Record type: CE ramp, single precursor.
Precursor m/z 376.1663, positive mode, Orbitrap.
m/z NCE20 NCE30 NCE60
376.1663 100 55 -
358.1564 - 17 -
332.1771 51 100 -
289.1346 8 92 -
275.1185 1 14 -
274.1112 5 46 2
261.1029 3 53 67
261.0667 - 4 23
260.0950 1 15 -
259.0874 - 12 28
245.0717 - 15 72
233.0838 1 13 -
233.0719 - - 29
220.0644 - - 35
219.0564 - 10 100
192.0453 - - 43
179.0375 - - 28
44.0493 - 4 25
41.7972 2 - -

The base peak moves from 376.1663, C19H23FN3O4+, at the lowest energy to 219.0564, C11H8FN2O2+, at the highest.
Adduct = [M+H]+
Fragments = 358.1564 C19H21FN3O3+; 332.1771 C18H23FN3O2+; 289.1346 C16H18FN2O2+; 275.1185 C15H16FN2O2+; 274.1112 C15H15FN2O2+; 261.1029 C14H14FN2O2+; 261.0667 C13H10FN2O3+; 260.0950 C14H13FN2O2+
Formula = C19H22FN3O4
Smiles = COc1c(N2CCNC(C)C2)c(F)cc2c(=O)c(C(=O)O)cn(C3CC3)c12
Name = Gatifloxacin
